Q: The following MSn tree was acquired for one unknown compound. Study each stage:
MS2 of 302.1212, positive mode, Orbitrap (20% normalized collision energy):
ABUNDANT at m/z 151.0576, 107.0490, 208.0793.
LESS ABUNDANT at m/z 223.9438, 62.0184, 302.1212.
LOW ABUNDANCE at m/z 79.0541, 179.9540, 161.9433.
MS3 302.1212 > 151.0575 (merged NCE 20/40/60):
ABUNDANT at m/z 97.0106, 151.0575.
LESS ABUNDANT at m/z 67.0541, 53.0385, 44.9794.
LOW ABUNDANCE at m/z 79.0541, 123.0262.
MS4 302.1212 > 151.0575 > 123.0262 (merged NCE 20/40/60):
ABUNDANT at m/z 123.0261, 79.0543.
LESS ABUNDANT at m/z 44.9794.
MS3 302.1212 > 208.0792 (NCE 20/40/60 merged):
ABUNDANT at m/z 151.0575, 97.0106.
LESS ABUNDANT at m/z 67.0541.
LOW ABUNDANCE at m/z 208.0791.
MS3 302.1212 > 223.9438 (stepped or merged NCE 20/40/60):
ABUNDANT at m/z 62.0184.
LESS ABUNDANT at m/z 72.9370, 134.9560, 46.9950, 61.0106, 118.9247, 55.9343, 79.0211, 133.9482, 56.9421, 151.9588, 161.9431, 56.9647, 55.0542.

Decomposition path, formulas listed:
C17H20NO2S+ -(C8H9NO2)-> C9H11S+ -(C2H4)-> C7H7S+
C17H20NO2S+ -(C6H6O)-> C11H14NOS+
{"adduct": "[M+H-H2O]+", "formula": "C17H21NO3S", "smiles": "C1CCC(C(=O)NCCC(O)c2ccco2)(c2cccs2)C1"}
